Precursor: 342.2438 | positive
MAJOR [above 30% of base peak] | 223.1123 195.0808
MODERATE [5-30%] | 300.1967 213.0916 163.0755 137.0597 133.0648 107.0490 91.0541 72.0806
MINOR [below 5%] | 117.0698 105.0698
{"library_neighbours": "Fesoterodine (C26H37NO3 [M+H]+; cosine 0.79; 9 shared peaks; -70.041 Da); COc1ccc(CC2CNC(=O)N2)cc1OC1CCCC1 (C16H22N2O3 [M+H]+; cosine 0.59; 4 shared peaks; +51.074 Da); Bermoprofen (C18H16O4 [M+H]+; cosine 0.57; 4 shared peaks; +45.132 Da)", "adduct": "[M+H]+", "formula": "C22H31NO2", "groups": "phenol, alcohol, tertiary amine, benzene ring", "smiles": "CC(C)N(CCC(c1ccccc1)c1cc(CO)ccc1O)C(C)C", "name": "Desfesoterodine", "instrument": "Orbitrap ID-X", "collision_energy": "NCE 45"}
